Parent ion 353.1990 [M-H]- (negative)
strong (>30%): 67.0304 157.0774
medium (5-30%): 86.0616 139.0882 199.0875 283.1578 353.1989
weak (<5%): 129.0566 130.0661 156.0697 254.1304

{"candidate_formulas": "C13H26N10S (0.0 ppm), C20H26N4O2 (+2.0 ppm), C13H23FN10O (+6.3 ppm), C15H24F2N8 (-8.3 ppm), C16H22N10 (+9.6 ppm); 39 CHNOPSFCl formulas within 10 ppm", "formula": "C20H26N4O2", "precursor_ion": "C20H25N4O2-", "fragments": "283.1578 C16H19N4O-, 157.0774 C10H9N2-, 67.0304 C3H3N2-", "smiles": "C1CC(NC(=O)c2ccc(Cn3cccn3)cc2)CCN1C(=O)C(C)C", "name": "N-[1-(2-methylpropanoyl)piperidin-4-yl]-4-[(1H-pyrazol-1-yl)methyl]benzamide", "instrument": "Bruker timsTOF Pro 2", "collision_energy": "40 eV", "ccs": "201.2"}
